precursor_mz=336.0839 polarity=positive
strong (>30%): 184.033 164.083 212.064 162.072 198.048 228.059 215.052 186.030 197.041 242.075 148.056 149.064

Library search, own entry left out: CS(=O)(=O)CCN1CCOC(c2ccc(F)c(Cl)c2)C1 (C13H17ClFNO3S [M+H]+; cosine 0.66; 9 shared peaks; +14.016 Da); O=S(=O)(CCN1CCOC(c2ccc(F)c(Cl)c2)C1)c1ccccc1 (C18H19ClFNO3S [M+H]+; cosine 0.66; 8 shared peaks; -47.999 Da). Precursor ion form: [M+H]+. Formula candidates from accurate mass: C14H19ClFNO3S (+2.4 ppm), C12H15F6NOS (-3.7 ppm), C16H18NO3PS (+6.3 ppm), C9H17ClF3N5OS (-8.4 ppm); 86 CHNOPSFCl formulas within 10 ppm. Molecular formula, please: C14H19ClFNO3S. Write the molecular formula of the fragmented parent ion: C14H20ClFNO3S+. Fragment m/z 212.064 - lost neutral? C3H8O3S. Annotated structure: CCS(=O)(=O)CCN1CCOC(c2ccc(F)cc2Cl)C1. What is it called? 2-(2-chloro-4-fluorophenyl)-4-[2-(ethanesulfonyl)ethyl]morpholine. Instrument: Bruker timsTOF Pro 2. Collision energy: 40 eV. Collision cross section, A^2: 171.8.
